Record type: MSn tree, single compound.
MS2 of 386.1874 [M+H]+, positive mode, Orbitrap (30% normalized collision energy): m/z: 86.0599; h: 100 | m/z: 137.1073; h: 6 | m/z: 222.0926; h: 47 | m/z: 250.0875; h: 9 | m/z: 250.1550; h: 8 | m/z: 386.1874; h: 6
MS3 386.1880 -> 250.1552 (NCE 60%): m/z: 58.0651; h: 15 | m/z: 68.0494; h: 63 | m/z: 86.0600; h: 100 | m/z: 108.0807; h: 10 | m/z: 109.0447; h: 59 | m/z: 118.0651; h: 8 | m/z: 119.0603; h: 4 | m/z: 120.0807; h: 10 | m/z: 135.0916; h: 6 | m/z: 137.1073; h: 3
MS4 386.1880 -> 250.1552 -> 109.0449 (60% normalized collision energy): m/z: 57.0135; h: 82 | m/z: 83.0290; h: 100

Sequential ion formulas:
C21H25FN3O3+ -(C8H5FO)-> C13H20N3O2+
Neutral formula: C21H24FN3O3. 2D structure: CCc1cnccc1CNC(=O)C1CC(O)CN1C(=O)Cc1ccccc1F.
